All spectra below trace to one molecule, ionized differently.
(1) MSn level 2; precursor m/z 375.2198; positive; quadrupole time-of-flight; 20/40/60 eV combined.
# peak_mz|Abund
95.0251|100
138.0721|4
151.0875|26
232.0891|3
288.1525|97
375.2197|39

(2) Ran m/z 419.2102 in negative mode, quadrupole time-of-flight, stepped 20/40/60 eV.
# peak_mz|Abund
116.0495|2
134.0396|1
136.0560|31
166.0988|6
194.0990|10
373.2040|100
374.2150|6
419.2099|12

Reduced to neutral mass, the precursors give 374.2125 from 375.2198 as [M+H]+, 374.2120 from 419.2102 as [M+HCOO]-.
formula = C20H27FN4O2
fragments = from the [M+HCOO]- precursor, 373.2040 C20H26FN4O2-, 194.0990 C11H13FNO-, 166.0988 C8H12N3O-, 136.0560 C8H7FN-
smiles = C1COCCN1C(CNC(=O)c1cnn(C(C)(C)C)c1)c1cccc(F)c1
